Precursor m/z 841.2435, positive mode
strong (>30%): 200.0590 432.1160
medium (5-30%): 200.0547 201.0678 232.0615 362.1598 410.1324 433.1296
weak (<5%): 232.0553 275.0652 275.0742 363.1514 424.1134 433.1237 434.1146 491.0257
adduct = [2M+Na]+
formula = C22H20FN3O2S
groups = urea, benzene ring, furan, thiazole, aryl fluoride, alkyne
smiles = N(C(=O)N(CC#C)Cc1ccco1)C1CCCc2nc(-c3ccc(F)cc3)sc21
instrument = Bruker timsTOF Pro 2
collision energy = 60 eV
ccs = 273.6
